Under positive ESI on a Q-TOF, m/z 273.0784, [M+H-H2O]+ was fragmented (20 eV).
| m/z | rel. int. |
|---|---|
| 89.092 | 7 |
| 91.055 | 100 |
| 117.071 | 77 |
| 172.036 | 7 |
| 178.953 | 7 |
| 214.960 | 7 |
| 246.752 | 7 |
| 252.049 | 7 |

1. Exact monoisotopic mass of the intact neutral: 290.0822
2. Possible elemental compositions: C10H16Cl2N6 (+1.2 ppm), C15H15ClN2O2 (-1.8 ppm), C8H15ClN8S (-4.1 ppm), C8H20ClN2O5P (+6.4 ppm), C14H20Cl2O2 (-8.1 ppm); 50 CHNOPSFCl formulas within 10 ppm
3. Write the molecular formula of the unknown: C15H15ClN2O2
4. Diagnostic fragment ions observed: 91.055 = benzyl/tropylium
5. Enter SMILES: O=C(NCC(CO)c1ccccc1)c1ccc(Cl)cn1
